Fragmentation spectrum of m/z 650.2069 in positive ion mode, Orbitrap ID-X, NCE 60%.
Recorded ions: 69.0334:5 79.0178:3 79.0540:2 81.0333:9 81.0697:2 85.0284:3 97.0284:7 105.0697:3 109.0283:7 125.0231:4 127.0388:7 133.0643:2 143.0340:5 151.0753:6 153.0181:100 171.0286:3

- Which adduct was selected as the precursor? [M+NH4]+
- Determine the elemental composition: C30H32O15
- How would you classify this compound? Lipids and lipid-like molecules > Prenol lipids
- Present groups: ester, phenol, alcohol, glycoside, benzene ring
- So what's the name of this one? galloylpaeoniflorin
- SMILES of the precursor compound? CC12CC3(O)OC(O1)C1(COC(=O)c4ccccc4)C3CC21OC1OC(COC(=O)c2cc(O)c(O)c(O)c2)C(O)C(O)C1O
- Which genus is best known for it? Paeonia
